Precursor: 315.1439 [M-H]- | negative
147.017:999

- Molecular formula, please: C14H19F3N4O
- formula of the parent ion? C14H18F3N4O-
- Identify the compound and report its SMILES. CCN1CCCCC1CNC(=O)c1cnc(C(F)(F)F)nc1
- Exam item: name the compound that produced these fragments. N-[(1-ethylpiperidin-2-yl)methyl]-2-(trifluoromethyl)pyrimidine-5-carboxamide
- Instrument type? Bruker timsTOF Pro 2
- CE: 40 eV
- CCS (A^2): 183.9
